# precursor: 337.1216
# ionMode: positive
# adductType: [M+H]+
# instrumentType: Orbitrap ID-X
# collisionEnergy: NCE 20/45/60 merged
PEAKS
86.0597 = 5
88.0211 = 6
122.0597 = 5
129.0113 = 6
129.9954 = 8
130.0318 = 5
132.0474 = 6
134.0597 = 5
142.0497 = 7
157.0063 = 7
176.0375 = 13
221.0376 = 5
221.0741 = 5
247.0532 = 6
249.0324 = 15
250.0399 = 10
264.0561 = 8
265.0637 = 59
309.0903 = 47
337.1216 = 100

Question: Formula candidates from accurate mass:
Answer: C16H20N2O4S (-0.2 ppm), C24H16O2 (-2.1 ppm), C11H20F4N2O3S (+3.7 ppm); 41 CHNOPSFCl formulas within 5 ppm
Question: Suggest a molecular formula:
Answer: C16H20N2O4S
Question: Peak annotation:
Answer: 309.0903 C14H17N2O4S+; 265.0637 C12H13N2O3S+; 264.0561 C12H12N2O3S+; 247.0532 C12H11N2O2S+; 221.0741 C11H13N2OS+
Question: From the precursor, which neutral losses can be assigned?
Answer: C2H4 (ethylene) to 309.0903
Question: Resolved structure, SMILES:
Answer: c1cc(OC)ccc1N=c1sc(C(=O)OCC)c(C)n1CCO
